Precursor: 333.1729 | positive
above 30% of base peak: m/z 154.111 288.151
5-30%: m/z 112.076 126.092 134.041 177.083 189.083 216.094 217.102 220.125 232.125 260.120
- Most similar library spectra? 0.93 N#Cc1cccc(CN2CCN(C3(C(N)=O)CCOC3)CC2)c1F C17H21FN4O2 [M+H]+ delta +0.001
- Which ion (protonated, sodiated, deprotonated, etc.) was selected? [M+H]+
- Candidate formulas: C17H21FN4O2 (+2.3 ppm), C14H27F3O3S (+7.0 ppm), C20H28S2 (+7.2 ppm), C11H26ClFN4O4 (+8.9 ppm); 42 CHNOPSFCl formulas within 10 ppm
- Formula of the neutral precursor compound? C17H21FN4O2
- Precursor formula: C17H22FN4O2+
- Annotated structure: N#Cc1ccc(F)c(CN2CCN(C3(C(N)=O)CCOC3)CC2)c1
- MS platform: Bruker timsTOF Pro 2
- CE: 40 eV
- Collision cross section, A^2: 175.5
